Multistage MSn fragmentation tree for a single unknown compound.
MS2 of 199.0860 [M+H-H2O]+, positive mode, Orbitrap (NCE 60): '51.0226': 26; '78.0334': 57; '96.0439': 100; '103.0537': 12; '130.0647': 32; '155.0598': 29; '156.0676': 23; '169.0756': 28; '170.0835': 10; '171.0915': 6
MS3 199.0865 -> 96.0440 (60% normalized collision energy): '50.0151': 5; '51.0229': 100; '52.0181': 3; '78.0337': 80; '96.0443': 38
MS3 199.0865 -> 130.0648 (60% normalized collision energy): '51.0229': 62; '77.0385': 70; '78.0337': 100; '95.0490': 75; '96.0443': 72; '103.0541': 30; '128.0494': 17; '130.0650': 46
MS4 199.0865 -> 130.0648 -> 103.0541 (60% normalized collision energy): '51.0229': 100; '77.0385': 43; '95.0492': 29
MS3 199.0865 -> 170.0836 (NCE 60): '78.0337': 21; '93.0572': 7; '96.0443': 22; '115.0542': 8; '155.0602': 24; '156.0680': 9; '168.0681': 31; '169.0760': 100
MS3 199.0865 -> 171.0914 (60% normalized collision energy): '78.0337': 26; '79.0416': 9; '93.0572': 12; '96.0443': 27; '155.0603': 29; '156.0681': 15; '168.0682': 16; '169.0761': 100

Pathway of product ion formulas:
C12H11N2O+ -(C7H5N)-> C5H6NO+
C12H11N2O+ -(CHO)-> C11H10N2+
C12H11N2O+ -(CO)-> C11H11N2+
Based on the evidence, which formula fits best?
C12H12N2O2
Suggested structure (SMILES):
Cc1cc(C(=O)O)c(C)n1-c1ccccn1
